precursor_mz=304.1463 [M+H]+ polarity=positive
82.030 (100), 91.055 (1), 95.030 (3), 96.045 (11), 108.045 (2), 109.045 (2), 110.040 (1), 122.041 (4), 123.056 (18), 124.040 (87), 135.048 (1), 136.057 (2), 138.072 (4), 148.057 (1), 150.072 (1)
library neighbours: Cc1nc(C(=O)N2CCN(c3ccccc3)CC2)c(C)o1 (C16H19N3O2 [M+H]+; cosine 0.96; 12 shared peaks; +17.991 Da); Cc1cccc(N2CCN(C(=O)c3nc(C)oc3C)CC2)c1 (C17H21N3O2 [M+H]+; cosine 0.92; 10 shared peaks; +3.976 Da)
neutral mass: 303.1383
candidate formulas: C16H18FN3O2 (+2.4 ppm), C13H22ClF4N (+4.4 ppm), C10H23ClFN3O4 (+9.6 ppm); 27 CHNOPSFCl formulas within 10 ppm
formula: C16H18FN3O2
smiles: Cc1nc(C(=O)N2CCN(c3ccc(F)cc3)CC2)c(C)o1
name: 1-(2,5-dimethyl-1,3-oxazole-4-carbonyl)-4-(4-fluorophenyl)piperazine
instrument: Bruker timsTOF Pro 2
collision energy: 60 eV
ccs: 174.3
